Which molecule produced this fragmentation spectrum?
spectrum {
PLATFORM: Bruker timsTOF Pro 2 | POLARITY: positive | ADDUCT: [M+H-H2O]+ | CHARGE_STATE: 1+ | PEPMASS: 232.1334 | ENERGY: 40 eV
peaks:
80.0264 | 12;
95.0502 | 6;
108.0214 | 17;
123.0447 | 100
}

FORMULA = C14H19NO3
SMILES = CCc1occc1C(=O)N1CCC(O)(C2CC2)C1
